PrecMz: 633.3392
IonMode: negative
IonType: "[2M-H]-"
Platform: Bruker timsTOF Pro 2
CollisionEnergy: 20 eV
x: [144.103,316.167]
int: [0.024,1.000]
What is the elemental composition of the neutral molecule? C17H23N3O3. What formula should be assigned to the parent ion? C34H45N6O6-. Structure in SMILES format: Cn1nc(CC(=O)N(CC(=O)O)CC(C)(C)C)c2ccccc21.
